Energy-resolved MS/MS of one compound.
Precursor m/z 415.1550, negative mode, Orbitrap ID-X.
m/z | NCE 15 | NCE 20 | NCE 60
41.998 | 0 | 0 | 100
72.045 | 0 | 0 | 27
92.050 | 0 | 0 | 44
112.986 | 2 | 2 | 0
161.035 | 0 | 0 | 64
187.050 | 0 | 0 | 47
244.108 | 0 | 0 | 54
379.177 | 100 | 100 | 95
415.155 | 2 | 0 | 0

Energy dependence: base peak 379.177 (C21H23N4O3-) at low CE -> 41.998 (CNO-) at high CE.
Which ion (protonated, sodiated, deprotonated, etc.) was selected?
[M+Cl]-
Which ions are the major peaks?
379.177 C21H23N4O3-, 244.108 C13H14N3O2-, 161.035 C8H5N2O2-, 92.050 C6H6N-, 72.045 C3H6NO-, 41.998 CNO-
What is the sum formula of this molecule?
C21H24N4O3
Give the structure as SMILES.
N1(C(=O)CC)CCCN(C(=O)c2cccc(NC(=O)c3cccnc3)c2)CC1
